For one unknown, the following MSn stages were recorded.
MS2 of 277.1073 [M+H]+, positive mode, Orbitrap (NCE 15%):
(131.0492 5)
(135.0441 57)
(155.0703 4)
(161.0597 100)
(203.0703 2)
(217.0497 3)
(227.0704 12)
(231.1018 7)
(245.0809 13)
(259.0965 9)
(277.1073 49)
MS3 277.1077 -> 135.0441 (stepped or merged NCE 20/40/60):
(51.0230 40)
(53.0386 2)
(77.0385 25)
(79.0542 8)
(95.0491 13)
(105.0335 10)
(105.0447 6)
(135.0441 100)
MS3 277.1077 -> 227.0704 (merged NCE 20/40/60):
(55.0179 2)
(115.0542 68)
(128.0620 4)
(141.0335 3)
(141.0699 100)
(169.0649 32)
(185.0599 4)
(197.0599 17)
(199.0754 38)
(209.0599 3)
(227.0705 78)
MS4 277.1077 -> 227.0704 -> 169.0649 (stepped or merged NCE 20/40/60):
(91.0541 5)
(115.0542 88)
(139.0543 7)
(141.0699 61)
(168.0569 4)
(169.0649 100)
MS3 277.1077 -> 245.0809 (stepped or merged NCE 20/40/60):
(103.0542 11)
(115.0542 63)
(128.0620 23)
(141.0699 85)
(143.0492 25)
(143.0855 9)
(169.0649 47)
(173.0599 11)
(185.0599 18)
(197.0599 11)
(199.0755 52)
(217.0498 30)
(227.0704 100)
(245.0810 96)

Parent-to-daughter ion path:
C15H17O5+ -(C7H10O3)-> C8H7O2+
C15H17O5+ -(CH6O2)-> C14H11O3+ -(C2H2O2)-> C12H9O+
C15H17O5+ -(CH4O)-> C14H13O4+
Q: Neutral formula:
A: C15H16O5
Q: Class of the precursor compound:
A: Kavalactones
Q: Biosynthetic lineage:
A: Shikimates and Phenylpropanoids > Styrylpyrones
Q: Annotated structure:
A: COC1=CC(=O)OC(CCc2ccc3c(c2)OCO3)C1
Q: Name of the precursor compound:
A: Dihydromethysticin
